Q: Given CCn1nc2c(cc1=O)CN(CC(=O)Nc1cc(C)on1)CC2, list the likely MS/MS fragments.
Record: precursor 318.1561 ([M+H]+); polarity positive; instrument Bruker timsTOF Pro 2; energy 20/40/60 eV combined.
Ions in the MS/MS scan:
107.061 (6, C6H7N2+), 122.071 (15, C6H8N3+), 135.092 (5, C8H11N2+), 141.067 (5, C6H9N2O2+), 150.067 (33, C7H8N3O+), 163.087 (8, C9H11N2O+), 164.083 (12, C8H10N3O+), 178.098 (27, C9H12N3O+), 179.106 (66), 192.114 (100, C10H14N3O+), 318.157 (42, C15H20N5O3+)
CCS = 180.6
